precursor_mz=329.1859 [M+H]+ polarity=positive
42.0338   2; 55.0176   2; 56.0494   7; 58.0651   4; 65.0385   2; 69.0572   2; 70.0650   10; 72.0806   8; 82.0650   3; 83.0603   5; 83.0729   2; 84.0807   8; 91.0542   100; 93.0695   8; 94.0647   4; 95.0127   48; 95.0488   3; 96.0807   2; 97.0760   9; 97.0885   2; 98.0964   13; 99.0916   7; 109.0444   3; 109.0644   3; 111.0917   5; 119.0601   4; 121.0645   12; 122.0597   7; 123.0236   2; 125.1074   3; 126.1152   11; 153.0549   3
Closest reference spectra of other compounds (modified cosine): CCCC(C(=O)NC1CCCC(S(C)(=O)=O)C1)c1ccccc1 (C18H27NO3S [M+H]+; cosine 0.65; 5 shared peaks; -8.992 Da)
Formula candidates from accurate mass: C19H24N2O3 (-0.2 ppm), C12H30ClN4O2P (-2.6 ppm), C12H21FN8O2 (+4.5 ppm); 17 CHNOPSFCl formulas within 5 ppm
Elemental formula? C19H24N2O3
Fragmentation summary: 98.0964 C6H12N+, 95.0127 C5H3O2+, 91.0542 C7H7+
Indicative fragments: 91.0542 = benzyl/tropylium
Report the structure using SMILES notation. CC(CN1CCN(Cc2ccccc2)CC1)OC(=O)c1ccco1
Assigned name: 2-(4-benzyl-1-piperazinyl)-1-methylethyl 2-furoate
Which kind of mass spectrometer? Orbitrap ID-X
Collision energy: 60% (normalized)
